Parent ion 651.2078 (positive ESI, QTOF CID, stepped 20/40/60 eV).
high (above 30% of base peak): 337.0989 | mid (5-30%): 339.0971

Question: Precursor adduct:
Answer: [2M+Na]+
Question: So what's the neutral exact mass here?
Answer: 314.1089
Question: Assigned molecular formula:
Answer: C17H18N2O2S
